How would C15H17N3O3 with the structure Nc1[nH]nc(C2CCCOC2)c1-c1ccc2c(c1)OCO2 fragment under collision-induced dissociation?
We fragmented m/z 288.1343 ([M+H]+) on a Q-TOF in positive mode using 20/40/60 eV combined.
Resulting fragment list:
[131.0600,6]
[141.0449,4]
[158.0716,17]
[170.0749,7]
[175.0528,4]
[184.0826,4]
[186.0667,11]
[203.0695,4]
[270.1245,13]
[288.1352,100]
Collision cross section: 169.3
